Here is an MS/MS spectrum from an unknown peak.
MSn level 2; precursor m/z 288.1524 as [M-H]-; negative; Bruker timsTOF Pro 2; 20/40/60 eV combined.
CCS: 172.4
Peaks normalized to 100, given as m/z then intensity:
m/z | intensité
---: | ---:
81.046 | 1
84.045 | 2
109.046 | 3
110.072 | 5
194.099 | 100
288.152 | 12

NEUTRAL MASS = 289.1590
PRECURSOR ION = C16H19FN3O-
FORMULA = C16H20FN3O
GROUPS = amide; benzene ring; imidazole; aryl fluoride
SMILES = Cc1c[nH]c(CNC(=O)CC(C)Cc2cccc(F)c2)n1
